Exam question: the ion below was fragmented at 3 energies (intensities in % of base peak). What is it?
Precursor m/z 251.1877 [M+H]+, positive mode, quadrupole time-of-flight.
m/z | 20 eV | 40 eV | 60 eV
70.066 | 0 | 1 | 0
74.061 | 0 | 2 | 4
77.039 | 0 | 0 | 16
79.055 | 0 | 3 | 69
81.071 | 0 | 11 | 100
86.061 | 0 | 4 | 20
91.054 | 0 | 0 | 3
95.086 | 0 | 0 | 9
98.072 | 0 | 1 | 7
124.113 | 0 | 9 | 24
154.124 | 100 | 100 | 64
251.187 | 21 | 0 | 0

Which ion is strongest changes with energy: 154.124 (C9H16NO+) at the low end, 81.071 (C6H9+) at the high end.
- What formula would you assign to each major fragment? 154.124 C9H16NO+, 124.113 C8H14N+, 86.061 C4H8NO+, 81.071 C6H9+, 79.055 C6H7+, 77.039 C6H5+
- Empirical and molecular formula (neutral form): C13H22N4O
- What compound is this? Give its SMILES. Cc1nnc(CN2CCOC3(CCCC3)C2)n1C
- Name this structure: 9-[(4,5-dimethyl-4H-1,2,4-triazol-3-yl)methyl]-6-oxa-9-azaspiro[4.5]decane
